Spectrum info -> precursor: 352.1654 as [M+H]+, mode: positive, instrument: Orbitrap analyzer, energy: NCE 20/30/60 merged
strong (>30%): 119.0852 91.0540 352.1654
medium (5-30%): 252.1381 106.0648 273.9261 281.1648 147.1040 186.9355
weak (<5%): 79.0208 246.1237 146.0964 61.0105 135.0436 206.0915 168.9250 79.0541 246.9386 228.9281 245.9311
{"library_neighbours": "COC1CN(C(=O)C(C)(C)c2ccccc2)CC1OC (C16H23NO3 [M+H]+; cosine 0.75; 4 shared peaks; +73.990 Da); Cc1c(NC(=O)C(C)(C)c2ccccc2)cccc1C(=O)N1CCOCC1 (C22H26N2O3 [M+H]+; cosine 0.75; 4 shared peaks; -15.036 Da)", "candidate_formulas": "C20H21N3O3 (-0.5 ppm), C12H25N5O5S (+1.4 ppm), C16H25F3NO2P (+1.8 ppm); 25 CHNOPSFCl formulas within 5 ppm", "formula": "C20H21N3O3", "fragments": "252.1381 C17H18NO+, 119.0852 C9H11+, 91.0540 C7H7+", "diagnostic_ions": "91.0540 = benzyl/tropylium", "smiles": "CC(C)(C(=O)Nc1ccc(CC2NC(=O)NC2=O)cc1)c1ccccc1"}
